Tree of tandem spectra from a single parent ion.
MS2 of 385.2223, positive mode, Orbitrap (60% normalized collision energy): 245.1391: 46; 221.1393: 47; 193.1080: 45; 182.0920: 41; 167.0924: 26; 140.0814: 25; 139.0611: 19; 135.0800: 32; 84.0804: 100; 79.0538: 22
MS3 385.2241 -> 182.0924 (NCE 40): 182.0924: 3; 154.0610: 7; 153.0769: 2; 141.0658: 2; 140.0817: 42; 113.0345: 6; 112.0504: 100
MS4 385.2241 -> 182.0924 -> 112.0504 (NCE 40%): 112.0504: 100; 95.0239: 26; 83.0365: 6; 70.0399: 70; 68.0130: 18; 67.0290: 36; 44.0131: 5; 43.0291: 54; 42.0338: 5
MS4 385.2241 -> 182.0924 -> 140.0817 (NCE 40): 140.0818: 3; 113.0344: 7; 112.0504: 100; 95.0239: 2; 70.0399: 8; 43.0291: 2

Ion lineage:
C21H29N4O3+ -(C13H17NO)-> C8H12N3O2+ -(C2H2O)-> C6H10N3O+
adduct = [M+H]+
formula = C21H28N4O3
smiles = c1cc(OCC(=O)Nc2cnn(CC)c(=O)c2N2CCCCC2)ccc1CC
name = N-[1-ETHYL-6-OXO-5-(PIPERIDIN-1-YL)-1,6-DIHYDROPYRIDAZIN-4-YL]-2-(4-ETHYLPHENOXY)ACETAMIDE
